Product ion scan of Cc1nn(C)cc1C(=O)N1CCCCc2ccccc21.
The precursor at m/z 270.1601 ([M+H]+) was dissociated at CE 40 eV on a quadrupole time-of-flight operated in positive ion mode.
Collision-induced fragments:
picco 77.039 int. 2,
picco 82.029 int. 20,
picco 84.044 int. 3,
picco 104.050 int. 5,
picco 117.057 int. 3,
picco 118.065 int. 3,
picco 123.056 int. 55,
picco 128.050 int. 5,
picco 131.072 int. 2,
picco 132.045 int. 100,
picco 145.077 int. 6,
picco 146.060 int. 8,
picco 146.097 int. 5,
picco 187.124 int. 6
